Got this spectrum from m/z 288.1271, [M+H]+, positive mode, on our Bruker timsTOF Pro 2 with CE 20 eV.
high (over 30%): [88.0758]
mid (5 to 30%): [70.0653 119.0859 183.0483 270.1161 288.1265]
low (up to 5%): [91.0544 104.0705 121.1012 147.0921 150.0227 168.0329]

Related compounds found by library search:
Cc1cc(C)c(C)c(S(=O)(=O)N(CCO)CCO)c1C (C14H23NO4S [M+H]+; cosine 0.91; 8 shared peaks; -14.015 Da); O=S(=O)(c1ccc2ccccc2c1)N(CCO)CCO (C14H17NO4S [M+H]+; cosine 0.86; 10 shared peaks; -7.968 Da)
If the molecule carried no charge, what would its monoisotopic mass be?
287.1191
Formula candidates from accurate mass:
C11H15F2N5O2 (+1.5 ppm), C13H21NO4S (+2.4 ppm), C11H23F2NOS2 (+3.2 ppm), C8H22ClN5O2S (+5.4 ppm), C11H18FN5OS (-6.2 ppm); 24 CHNOPSFCl formulas within 10 ppm
Empirical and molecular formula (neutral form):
C13H21NO4S
Major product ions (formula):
270.1161 C13H20NO3S+, 183.0483 C9H11O2S+, 150.0227 C4H8NO3S+, 119.0859 C9H11+, 88.0758 C4H10NO+, 70.0653 C4H8N+
Anyone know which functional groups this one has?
alcohol; sulfonamide; benzene ring
Enter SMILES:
Cc1cc(C)c(S(=O)(=O)N(CCO)CCO)cc1C
